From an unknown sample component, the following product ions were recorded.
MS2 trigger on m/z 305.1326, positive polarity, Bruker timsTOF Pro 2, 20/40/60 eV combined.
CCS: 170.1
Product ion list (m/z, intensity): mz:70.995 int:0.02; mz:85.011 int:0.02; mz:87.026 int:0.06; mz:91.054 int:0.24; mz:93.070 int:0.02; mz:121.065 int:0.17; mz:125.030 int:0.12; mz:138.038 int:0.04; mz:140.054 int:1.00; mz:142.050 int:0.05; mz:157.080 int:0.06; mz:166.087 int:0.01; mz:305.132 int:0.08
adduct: [M+H]+
neutral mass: 304.1245
diagnostic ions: 91.054 = benzyl/tropylium
formula: C16H20N2O2S
groups: amide, methoxy, benzene ring, thiazole
smiles: CCc1cnc(C(C)NC(=O)Cc2ccccc2OC)s1
